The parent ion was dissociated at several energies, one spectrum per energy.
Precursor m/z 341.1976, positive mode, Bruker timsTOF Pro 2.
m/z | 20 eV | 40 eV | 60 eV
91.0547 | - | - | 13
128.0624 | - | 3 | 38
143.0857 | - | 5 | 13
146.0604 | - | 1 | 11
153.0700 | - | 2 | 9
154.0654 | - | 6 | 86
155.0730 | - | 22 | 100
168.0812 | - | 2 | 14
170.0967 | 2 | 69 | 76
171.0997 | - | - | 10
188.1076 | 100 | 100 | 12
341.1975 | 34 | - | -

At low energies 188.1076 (C12H14NO+) dominates the spectrum; 155.0730 (C11H9N+) does so at high energies.
- Which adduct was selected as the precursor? [M+H]+
- Which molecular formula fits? C19H24N4O2
- Putative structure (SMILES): Cc1ccc(N2CCCC2)c(C(=O)NC2CC(O)C2n2cccn2)c1
